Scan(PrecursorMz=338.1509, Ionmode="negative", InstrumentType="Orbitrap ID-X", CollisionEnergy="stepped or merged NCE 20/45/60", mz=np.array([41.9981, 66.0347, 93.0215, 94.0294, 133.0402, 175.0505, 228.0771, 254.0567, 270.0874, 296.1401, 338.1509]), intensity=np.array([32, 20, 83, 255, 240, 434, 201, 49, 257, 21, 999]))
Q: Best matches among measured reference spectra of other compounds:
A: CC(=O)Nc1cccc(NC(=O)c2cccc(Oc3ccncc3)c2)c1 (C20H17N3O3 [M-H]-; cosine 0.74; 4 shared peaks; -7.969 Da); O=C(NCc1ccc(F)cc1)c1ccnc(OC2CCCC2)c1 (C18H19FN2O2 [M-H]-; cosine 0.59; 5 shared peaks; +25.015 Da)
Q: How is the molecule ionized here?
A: [M-H]-
Q: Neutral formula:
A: C19H21N3O3
Q: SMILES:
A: CC(=O)Nc1cccc(NC(=O)c2ccnc(OC3CCCC3)c2)c1
